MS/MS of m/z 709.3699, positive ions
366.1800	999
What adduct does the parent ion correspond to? [2M+Na]+
Determine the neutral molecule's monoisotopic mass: 343.1896
What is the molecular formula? C19H25N3O3
Major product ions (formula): 366.1800 C19H25N3NaO3+
MS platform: Bruker timsTOF Pro 2
CE: 20/40/60 eV combined
CCS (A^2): 264.2
